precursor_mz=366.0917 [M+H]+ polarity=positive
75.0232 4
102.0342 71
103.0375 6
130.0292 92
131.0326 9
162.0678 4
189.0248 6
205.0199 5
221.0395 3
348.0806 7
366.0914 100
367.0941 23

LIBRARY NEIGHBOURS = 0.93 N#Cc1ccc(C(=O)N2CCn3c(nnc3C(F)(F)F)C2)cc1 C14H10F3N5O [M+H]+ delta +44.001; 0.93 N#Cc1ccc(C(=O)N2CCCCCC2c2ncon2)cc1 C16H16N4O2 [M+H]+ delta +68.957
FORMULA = C19H15N3O3S
PRECURSOR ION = C19H16N3O3S+
SMILES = COc1ccc(-c2csc(NC(=O)c3ccc(C#N)cc3)n2)cc1OC
INSTRUMENT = Bruker timsTOF Pro 2
COLLISION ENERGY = stepped 20/40/60 eV
CCS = 195.8
